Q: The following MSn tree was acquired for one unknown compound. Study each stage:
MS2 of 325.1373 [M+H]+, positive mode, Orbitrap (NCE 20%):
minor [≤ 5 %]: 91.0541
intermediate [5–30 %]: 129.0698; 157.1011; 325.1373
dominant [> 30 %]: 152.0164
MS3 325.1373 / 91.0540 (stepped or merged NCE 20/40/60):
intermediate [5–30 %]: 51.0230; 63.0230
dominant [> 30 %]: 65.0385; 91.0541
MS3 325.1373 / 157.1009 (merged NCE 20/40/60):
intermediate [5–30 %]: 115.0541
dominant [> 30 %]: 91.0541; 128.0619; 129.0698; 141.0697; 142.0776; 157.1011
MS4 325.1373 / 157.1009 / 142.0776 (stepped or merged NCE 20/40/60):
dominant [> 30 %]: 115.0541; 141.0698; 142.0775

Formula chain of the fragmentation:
C19H21N2OS+, minus C12H14N2OS gives C7H7+
C19H21N2OS+, minus C7H8N2OS gives C12H13+, minus CH3 gives C11H10+
What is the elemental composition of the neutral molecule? C19H20N2OS
Structure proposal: CSc1ncccc1C(=O)N1CC2(CC(c3ccccc3)C2)C1
